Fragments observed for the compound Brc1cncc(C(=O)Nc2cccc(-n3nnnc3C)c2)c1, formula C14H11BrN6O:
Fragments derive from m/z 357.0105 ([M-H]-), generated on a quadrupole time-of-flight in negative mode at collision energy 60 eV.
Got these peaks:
major (above 30% of base peak): m/z 78.920 [Br-]
moderate (5-30%): m/z 172.053 158.036 104.038 [C6H4N2-]
minor (below 5%): m/z 145.065 144.055 [C8H6N3-] 129.045 115.030
CCS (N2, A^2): 175.2
